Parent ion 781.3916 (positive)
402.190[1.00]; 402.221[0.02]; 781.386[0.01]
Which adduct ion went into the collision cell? [2M+Na]+
So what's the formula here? C21H25N5O2
Main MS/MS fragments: 402.190 C21H25N5NaO2+
Which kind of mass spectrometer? Bruker timsTOF Pro 2
Collision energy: 20 eV
Collision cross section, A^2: 287.2
